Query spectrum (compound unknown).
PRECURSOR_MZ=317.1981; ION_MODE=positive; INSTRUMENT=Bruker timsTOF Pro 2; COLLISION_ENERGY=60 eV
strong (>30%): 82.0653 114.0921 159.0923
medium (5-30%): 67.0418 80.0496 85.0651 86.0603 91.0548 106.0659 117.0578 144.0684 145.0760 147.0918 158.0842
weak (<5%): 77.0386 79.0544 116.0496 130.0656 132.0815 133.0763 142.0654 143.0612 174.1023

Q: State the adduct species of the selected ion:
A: [M+H]+
Q: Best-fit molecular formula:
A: C17H24N4O2
Q: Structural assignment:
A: COCC1(C(=O)NCc2nc3cc(C)ccc3n2C)CCCN1
